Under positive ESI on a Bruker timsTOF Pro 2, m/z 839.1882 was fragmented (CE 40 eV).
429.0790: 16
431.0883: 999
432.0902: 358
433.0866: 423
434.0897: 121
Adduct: [2M+Na]+
Formula: C21H17ClN4O3
Precursor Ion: C42H34Cl2N8NaO6+
